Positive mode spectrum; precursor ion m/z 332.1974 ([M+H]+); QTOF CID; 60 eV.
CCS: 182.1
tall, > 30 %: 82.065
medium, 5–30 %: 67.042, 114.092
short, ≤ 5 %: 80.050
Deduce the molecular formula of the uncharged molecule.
C18H25N3O3
Structural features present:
amide, methoxy, tertiary amine, nitrile, benzene ring, pyrrolidine
Which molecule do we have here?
(2S,4S)-N-[(4-cyanophenyl)methyl]-4-methoxy-N-(2-methoxyethyl)-1-methylpyrrolidine-2-carboxamide
What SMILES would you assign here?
COCCN(Cc1ccc(C#N)cc1)C(=O)C1CC(OC)CN1C
